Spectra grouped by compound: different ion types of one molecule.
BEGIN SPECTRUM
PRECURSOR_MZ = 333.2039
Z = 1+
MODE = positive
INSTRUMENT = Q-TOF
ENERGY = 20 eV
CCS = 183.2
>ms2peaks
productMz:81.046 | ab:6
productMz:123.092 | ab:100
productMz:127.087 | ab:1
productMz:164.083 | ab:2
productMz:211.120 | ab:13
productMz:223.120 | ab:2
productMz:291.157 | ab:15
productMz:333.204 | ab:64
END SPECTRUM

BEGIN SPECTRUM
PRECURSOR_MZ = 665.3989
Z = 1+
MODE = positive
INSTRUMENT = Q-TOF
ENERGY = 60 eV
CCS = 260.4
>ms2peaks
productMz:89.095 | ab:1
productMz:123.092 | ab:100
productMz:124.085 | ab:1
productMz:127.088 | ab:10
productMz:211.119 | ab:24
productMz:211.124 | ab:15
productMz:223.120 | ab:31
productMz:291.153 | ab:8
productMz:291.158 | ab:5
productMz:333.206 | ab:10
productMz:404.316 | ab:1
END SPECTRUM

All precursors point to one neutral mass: 332.1966 from 333.2039 as [M+H]+, 332.1958 from 665.3989 as [2M+H]+.
- Anyone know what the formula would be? C16H24N6O2
- For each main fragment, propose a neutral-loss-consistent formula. from the [2M+H]+ precursor, 223.120 C10H15N4O2+, 211.119 C9H15N4O2+, 127.088 C6H11N2O+, 123.092 C7H11N2+
- Structure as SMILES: CC(C)n1cncc1CN1CCC(NC(C)=O)(c2nc(C)no2)C1
- Identify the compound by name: N-[3-(3-methyl-1,2,4-oxadiazol-5-yl)-1-{[1-(propan-2-yl)-1H-imidazol-5-yl]methyl}pyrrolidin-3-yl]acetamide
